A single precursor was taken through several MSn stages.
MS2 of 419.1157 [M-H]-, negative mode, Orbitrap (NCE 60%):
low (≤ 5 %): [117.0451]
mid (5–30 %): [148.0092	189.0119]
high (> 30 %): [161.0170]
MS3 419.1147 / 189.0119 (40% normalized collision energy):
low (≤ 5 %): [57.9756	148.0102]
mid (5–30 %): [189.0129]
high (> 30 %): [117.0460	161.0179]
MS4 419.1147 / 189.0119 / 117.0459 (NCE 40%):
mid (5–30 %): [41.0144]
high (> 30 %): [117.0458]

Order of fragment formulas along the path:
C20H18F3N4OS-, minus C11H13F3N2 gives C9H5N2OS-, minus C2OS gives C7H5N2-
- Molecular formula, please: C20H19F3N4OS
- SMILES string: O=C(CSc1nc2ccccc2[nH]1)N1CCN(c2cccc(C(F)(F)F)c2)CC1
